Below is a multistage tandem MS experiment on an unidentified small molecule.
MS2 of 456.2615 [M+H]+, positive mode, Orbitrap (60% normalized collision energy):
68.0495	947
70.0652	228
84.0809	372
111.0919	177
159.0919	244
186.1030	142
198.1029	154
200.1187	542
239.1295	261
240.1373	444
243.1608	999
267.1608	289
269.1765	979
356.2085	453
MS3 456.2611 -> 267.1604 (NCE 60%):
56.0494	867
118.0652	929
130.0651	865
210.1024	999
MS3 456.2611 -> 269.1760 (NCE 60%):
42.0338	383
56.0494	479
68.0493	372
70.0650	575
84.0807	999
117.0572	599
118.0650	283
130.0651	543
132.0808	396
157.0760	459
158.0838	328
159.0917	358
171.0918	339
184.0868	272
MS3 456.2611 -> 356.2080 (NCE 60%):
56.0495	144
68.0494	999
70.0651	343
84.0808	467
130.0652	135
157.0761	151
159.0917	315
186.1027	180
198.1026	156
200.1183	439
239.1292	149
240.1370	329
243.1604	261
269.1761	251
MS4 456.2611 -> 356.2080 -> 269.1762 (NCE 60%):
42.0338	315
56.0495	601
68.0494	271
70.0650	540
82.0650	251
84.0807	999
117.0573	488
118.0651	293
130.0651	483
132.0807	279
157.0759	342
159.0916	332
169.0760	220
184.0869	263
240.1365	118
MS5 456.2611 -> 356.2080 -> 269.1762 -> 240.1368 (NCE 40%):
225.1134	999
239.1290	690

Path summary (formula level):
C24H34N5O4+ -(C8H15NO4)-> C16H19N4+
C24H34N5O4+ -(C8H13NO4)-> C16H21N4+
C24H34N5O4+ -(C5H8O2)-> C19H26N5O2+ -(C3H5NO2)-> C16H21N4+ -(C2H5)-> C14H16N4+
Formula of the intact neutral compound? C24H33N5O4
Putative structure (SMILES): Cc1cc(N2CCN(C3CC(C(=O)O)N(C(=O)OC(C)(C)C)C3)CC2)n(-c2ccccc2)n1
